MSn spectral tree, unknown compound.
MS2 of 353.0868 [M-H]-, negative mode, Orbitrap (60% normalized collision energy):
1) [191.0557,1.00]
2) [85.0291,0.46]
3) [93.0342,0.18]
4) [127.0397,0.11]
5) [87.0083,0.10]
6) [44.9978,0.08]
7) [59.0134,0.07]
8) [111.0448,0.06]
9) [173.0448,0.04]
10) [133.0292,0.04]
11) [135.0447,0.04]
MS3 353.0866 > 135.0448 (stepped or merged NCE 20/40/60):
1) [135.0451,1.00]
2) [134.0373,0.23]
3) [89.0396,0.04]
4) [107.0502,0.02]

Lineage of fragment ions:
C16H17O9- -(C8H10O7)-> C8H7O2-
{"formula": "C16H18O9", "np_class": "Shikimates and Phenylpropanoids > Phenylpropanoids (C6-C3) > Cinnamic acids and derivatives", "smiles": "O=C(C=Cc1ccc(O)c(O)c1)OC1CC(O)(C(=O)O)CC(O)C1O", "reported_from": "Malus pumila, Malus domestica, Hypericum perforatum and 419 more"}
